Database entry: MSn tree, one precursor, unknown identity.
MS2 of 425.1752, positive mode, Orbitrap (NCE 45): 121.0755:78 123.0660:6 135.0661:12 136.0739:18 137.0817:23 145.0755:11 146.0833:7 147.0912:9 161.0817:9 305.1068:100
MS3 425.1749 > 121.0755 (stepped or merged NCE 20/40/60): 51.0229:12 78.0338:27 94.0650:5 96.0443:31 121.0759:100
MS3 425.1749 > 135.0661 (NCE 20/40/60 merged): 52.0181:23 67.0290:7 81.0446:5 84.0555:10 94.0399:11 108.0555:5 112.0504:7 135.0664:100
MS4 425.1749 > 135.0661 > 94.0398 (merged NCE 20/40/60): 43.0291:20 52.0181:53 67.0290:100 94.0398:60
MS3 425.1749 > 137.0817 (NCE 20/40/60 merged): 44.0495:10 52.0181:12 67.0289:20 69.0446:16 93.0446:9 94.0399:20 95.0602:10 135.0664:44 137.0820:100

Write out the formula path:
C21H25N6O2S+ -(C14H16N4O2S)-> C7H9N2+
C21H25N6O2S+ -(C15H18N2O2S)-> C6H7N4+ -(C2H3N)-> C4H4N3+
C21H25N6O2S+ -(C15H16N2O2S)-> C6H9N4+
Question: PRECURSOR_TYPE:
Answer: [M+H]+
Question: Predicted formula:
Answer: C21H24N6O2S
Question: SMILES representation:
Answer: CCc1ccc(S(=O)(=O)c2cnc(N3CCN(c4ccccn4)CC3)nc2N)cc1
Question: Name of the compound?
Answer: 5-(4-ETHYLBENZENESULFONYL)-2-[4-(PYRIDIN-2-YL)PIPERAZIN-1-YL]PYRIMIDIN-4-AMINE
